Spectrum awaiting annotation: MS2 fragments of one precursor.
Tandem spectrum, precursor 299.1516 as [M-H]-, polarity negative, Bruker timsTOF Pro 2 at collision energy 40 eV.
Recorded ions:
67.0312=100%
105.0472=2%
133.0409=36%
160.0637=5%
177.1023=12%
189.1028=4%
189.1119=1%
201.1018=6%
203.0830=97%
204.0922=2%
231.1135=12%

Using [M-H]-, the arithmetic 299.1516 + 1.0073 gives 300.1589 Da for M.
Taking C16H20N4O2 from the 27 candidates at 10 ppm (+0.8 ppm error, RDBE 9).
Explained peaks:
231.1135 C13H15N2O2-, loss of C3H4N2
203.0830 C11H11N2O2-, loss of C5H8N2
177.1023 C10H13N2O-, loss of C6H6N2O
133.0409 C7H5N2O-, loss of C9H14N2O
67.0312 C3H3N2-, loss of C13H16N2O2
Observed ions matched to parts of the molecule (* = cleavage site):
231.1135 *CCC(=O)Nc1ccc(NC(=O)C(C)C)cc1
203.0830 *C(=O)Nc1ccc(NC(=O)C(C)C)cc1
177.1023 *Nc1ccc(NC(=O)C(C)C)cc1
67.0312 *n1cccn1
Which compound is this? 2-methyl-N-{4-[3-(1H-pyrazol-1-yl)propanamido]phenyl}propanamide, C16H20N4O2, SMILES CC(C)C(=O)Nc1ccc(NC(=O)CCn2cccn2)cc1.
